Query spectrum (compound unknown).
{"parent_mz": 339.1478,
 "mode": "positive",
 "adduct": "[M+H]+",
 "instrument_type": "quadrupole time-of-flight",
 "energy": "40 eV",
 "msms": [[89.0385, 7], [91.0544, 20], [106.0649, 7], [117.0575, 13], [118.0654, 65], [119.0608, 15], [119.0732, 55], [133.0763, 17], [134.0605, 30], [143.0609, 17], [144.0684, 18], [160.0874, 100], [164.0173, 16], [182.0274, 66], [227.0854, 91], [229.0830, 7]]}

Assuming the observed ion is [M+H]+, M is 339.1478 - 1.0073 = 338.1405 Da.
10 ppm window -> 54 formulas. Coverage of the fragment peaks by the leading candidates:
C16H15FN8 +0.5 ppm, 96%
C15H22N4O3S -2.2 ppm, 100%
C13H16F2N8O -2.9 ppm, 100%
C11H18N10OS +5.8 ppm, 100%
C9H20FN8O3P +7.5 ppm, 85%
Equal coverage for C15H22N4O3S and C13H16F2N8O in the MS/MS; the formula we report is C15H22N4O3S (-2.2 ppm, RDBE 7).
How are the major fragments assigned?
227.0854 C10H15N2O2S+, loss of C5H8N2O
182.0274 C8H8NO2S+, loss of C7H15N3O
160.0874 C9H10N3+, loss of C6H13NO3S
119.0732 C8H9N+, loss of C7H14N3O3S
118.0654 C8H8N+, loss of C7H15N3O3S
Cleaved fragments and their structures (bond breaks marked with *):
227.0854 *CNc1ccc(C)c(S(=O)(=O)N(C)C)c1
119.0732 *CNc1ccc(C)c(*)c1
118.0654 *CNc1ccc(C)c(*)c1
Name: N,N,2-trimethyl-5-{[(5-propyl-1,2,4-oxadiazol-3-yl)methyl]amino}benzene-1-sulfonamide; Formula: C15H22N4O3S; SMILES: CCCc1nc(CNc2ccc(C)c(S(=O)(=O)N(C)C)c2)no1
